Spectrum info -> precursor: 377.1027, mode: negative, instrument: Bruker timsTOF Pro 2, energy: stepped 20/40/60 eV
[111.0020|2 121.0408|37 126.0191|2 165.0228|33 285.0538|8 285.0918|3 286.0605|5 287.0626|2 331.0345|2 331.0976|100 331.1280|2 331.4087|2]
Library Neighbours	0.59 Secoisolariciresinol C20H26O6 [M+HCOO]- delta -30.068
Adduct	[M+HCOO]-
Neutral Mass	332.1040
Candidate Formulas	C16H17ClN4O2 (+1.5 ppm), C16H25ClOS2 (+2.9 ppm), C19H21FS2 (-7.1 ppm), C16H22ClFO2S (+9.6 ppm); 80 CHNOPSFCl formulas within 10 ppm
Formula	C16H17ClN4O2
Precursor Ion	C17H18ClN4O4-
Smiles	Cn1c(CNc2ccc(OCCO)nc2)nc2cc(Cl)ccc21
